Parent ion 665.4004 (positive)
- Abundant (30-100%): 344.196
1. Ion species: [2M+Na]+
2. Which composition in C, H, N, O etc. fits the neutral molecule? C17H27N3O3
3. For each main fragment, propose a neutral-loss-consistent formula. 344.196 C17H27N3NaO3+
4. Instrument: Bruker timsTOF Pro 2
5. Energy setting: 40 eV
6. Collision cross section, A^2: 251.8
